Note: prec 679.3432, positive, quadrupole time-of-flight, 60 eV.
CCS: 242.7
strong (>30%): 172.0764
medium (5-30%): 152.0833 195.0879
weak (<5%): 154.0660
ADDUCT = [2M+H]+
FORMULA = C18H21N5O2
SMILES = CCn1c(C(=O)N2CCC(c3nc(=O)[nH][nH]3)CC2)cc2ccccc21
NAME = 5-[1-(1-ethyl-1H-indole-2-carbonyl)piperidin-4-yl]-2,3-dihydro-1H-1,2,4-triazol-3-one
